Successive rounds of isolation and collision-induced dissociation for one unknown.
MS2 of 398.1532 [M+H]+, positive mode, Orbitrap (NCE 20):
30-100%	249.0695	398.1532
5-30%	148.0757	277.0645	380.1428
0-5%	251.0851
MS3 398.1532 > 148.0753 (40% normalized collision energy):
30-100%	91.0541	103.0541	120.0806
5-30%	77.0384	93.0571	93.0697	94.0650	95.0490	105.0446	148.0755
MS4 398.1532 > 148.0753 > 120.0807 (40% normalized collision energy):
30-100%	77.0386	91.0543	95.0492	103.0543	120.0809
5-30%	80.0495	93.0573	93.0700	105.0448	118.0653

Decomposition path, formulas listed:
C21H24N3O3S+ -(C12H14N2O2S)-> C9H10NO+ -(CO)-> C8H10N+
1. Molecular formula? C21H23N3O3S
2. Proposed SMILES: COc1ccc(OC)c(Nc2nc(CC(=O)Nc3cccc(C)c3C)cs2)c1
